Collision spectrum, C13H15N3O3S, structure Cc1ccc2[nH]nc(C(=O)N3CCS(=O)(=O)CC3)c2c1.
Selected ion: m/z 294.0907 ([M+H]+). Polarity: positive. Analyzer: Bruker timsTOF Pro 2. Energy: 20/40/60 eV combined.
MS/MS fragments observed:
x: [77.039, 103.055, 104.050, 131.061, 159.056]
rel: [14, 3, 20, 6, 100]
ion: ["C6H5+", null, null, "C8H7N2+", "C9H7N2O+"]
